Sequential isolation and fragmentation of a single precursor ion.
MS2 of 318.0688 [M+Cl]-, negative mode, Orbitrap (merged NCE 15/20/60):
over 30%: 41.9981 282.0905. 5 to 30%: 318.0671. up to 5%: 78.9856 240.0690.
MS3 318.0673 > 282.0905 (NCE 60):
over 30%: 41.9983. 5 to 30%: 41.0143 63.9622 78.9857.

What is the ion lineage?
C12H17ClN3O3S- -(ClH)-> C12H16N3O3S-
formula	C12H17N3O3S
smiles	c1cc(C(=O)N=C(N)N)cc(S(C)(=O)=O)c1C(C)C
